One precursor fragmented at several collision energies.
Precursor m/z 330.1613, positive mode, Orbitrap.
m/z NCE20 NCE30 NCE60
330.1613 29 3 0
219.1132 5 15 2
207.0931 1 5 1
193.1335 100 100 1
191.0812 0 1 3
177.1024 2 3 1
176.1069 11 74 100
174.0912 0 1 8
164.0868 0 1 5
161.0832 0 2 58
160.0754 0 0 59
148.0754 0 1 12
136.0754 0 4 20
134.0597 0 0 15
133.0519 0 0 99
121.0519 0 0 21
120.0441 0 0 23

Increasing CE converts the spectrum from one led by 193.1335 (C11H17N2O+) to one led by 176.1069 (C11H14NO+).
Precursor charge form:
[M+H]+
Which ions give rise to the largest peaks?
219.1132 C12H15N2O2+; 193.1335 C11H17N2O+; 176.1069 C11H14NO+; 161.0832 C10H11NO+; 160.0754 C10H10NO+; 148.0754 C9H10NO+; 136.0754 C8H10NO+; 134.0597 C8H8NO+
Top-ranked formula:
C18H20FN3O2
Enter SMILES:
COc1ccccc1N1CCC(NC(=O)Nc2cccc(F)c2)C1
